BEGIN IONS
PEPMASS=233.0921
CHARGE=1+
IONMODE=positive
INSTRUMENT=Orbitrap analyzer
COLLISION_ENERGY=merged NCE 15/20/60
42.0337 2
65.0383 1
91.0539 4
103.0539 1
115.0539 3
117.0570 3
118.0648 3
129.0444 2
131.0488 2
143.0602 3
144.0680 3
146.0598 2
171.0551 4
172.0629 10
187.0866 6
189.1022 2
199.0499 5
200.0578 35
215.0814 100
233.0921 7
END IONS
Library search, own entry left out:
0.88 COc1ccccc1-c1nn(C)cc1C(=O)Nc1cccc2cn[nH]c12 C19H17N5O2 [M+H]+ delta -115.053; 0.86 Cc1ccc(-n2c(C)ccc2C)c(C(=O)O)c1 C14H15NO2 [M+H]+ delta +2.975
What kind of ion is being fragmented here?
[M+H]+
Formulas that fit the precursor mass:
C12H12N2O3 (+0.1 ppm), C9H16ClF3O (+2.8 ppm), C7H15F3N2OS (-3.9 ppm); 8 CHNOPSFCl formulas within 5 ppm
Formula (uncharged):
C12H12N2O3
Give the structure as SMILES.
COc1ccccc1-c1nn(C)cc1C(=O)O
